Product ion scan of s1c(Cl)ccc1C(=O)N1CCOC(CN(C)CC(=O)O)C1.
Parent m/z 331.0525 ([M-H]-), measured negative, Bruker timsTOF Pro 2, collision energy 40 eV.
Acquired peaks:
strong (>30%): 251.0856 116.9572 86.0244 80.9805
medium (5-30%): 237.0699 235.1087 208.0439 207.0359 203.9893 177.0267 168.0128 164.0182 135.9868 107.9673 93.9890 88.0401
Ion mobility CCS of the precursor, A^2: 173.9
